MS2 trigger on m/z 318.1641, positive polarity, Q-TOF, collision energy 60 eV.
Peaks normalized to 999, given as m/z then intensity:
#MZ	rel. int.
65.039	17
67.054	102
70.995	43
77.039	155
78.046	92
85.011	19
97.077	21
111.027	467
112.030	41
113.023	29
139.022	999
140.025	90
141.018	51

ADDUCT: [M+H]+
FORMULA: C17H23N3OS
SMILES: CCc1nccn1C1CCCN(C(=O)c2cc(C)sc2C)C1
NAME: 1-(2,5-dimethylthiophene-3-carbonyl)-3-(2-ethyl-1H-imidazol-1-yl)piperidine
